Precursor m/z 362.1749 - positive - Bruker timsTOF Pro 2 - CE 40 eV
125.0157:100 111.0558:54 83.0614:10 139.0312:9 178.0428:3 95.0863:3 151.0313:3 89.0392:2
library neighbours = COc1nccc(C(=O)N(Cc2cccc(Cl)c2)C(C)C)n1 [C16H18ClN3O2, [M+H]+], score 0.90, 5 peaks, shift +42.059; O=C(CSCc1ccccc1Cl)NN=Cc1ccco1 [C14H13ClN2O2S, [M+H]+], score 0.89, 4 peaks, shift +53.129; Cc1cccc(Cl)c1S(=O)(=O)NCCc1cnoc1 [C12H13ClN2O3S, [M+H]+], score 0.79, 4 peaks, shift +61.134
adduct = [M+H]+
neutral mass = 361.1669
formula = C18H24ClN5O
fragments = 178.0428 C10H9ClN+; 139.0312 C8H8Cl+; 125.0157 C7H6Cl+; 95.0863 C7H11+
groups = amide; primary amine; benzene ring; aryl chloride
smiles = NCCn1cc(C(=O)NCC2(c3ccc(Cl)cc3)CCCCC2)nn1
